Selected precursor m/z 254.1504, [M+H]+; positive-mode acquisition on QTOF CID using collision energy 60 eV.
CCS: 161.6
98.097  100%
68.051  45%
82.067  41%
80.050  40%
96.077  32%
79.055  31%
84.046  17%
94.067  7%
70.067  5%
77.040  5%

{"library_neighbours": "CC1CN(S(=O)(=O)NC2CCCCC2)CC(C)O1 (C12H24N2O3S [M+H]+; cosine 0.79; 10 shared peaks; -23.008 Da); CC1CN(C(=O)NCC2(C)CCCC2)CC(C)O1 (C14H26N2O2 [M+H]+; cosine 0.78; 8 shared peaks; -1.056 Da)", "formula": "C12H19N3O3", "name": "N-(3,5-dimethyl-1,2-oxazol-4-yl)-2,6-dimethylmorpholine-4-carboxamide", "smiles": "Cc1noc(C)c1NC(=O)N1CC(C)OC(C)C1"}
